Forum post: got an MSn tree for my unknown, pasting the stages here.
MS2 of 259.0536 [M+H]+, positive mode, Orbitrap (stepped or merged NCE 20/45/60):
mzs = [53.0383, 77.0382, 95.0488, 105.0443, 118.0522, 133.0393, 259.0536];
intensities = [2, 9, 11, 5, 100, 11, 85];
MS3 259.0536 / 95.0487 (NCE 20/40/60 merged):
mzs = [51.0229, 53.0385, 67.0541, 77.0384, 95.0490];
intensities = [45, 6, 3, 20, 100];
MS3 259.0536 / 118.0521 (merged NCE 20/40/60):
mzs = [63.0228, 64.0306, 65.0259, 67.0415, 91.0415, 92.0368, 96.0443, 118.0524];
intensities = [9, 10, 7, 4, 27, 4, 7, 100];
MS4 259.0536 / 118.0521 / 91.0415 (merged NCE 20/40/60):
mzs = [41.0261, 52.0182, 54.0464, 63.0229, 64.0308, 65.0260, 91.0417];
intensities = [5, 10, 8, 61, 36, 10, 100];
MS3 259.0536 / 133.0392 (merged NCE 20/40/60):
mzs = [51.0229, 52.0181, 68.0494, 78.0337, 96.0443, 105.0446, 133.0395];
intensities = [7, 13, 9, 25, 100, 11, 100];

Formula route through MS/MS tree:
C13H11N2O2S+, minus C6H5O2S gives C7H6N2+, minus CHN gives C6H5N+
1. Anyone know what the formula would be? C13H10N2O2S
2. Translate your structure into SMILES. O=S(=O)(c1ccccc1)n1ccc2ncccc21
3. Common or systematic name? 1-(Phenylsulfonyl)-4-azaindole
